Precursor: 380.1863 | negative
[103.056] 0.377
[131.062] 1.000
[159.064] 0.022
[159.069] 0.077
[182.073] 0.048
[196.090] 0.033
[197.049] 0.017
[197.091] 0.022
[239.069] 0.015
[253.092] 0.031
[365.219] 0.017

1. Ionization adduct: [M-H]-
2. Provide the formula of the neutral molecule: C19H23N7O2
3. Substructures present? amide; benzene ring
4. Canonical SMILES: Cc1ccc(-c2nnn(Cc3nc(CC(=O)NC4CCCCC4)no3)n2)cc1
5. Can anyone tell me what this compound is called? N-cyclohexyl-2-(5-{[5-(4-methylphenyl)-2H-1,2,3,4-tetrazol-2-yl]methyl}-1,2,4-oxadiazol-3-yl)acetamide
6. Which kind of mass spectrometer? Bruker timsTOF Pro 2
7. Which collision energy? 60 eV
8. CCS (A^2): 194.6
